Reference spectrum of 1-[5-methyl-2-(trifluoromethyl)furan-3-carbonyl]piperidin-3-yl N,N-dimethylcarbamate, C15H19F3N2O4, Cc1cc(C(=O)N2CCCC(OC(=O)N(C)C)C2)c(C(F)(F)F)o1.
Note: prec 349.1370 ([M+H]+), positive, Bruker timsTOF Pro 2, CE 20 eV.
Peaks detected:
m/z 177.0164 intensiteit 30 C7H4F3O2+
m/z 240.0837 intensiteit 33
m/z 260.0900 intensiteit 100 C12H13F3NO2+
m/z 349.1378 intensiteit 3 C15H20F3N2O4+
CCS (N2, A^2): 170.1
